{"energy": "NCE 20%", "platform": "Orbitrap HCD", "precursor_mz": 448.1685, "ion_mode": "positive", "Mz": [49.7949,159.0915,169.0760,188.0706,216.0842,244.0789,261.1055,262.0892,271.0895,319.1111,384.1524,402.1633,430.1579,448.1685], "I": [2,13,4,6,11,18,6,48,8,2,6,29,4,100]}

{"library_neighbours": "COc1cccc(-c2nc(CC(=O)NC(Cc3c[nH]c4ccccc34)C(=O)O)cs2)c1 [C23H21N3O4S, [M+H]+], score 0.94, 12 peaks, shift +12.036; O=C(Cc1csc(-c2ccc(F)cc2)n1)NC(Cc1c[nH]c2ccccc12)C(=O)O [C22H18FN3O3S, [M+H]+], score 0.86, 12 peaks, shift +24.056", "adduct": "[M+H]+", "neutral_mass": "447.1617", "formula": "C25H25N3O3S", "smiles": "CC(C)c1ccc(-c2nc(CC(=O)NC(Cc3c[nH]c4ccccc34)C(=O)O)cs2)cc1", "name": "(2S)-3-(1H-indol-3-yl)-2-(2-{2-[4-(propan-2-yl)phenyl]-1,3-thiazol-4-yl}acetamido)propanoic acid"}
